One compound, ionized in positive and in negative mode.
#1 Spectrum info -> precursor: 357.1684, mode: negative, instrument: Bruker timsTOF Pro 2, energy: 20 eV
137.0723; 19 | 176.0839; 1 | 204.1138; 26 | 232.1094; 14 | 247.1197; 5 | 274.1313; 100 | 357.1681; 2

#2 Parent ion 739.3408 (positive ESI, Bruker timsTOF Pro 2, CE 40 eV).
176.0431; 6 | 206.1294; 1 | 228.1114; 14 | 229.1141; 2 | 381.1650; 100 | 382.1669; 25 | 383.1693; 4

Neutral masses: 358.1757 from 357.1684 as [M-H]-, 358.1758 from 739.3408 as [2M+Na]+.
Write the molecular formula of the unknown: C17H22N6O3
Fragment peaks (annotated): from the [2M+Na]+ precursor, 381.1650 C17H22N6NaO3+, 228.1114 C11H15N3NaO+, 176.0431 C6H7N3NaO2+
Structure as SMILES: CCc1cc(O)nc(CN2CCCC2c2nc(C(=O)NC3CC3)no2)n1
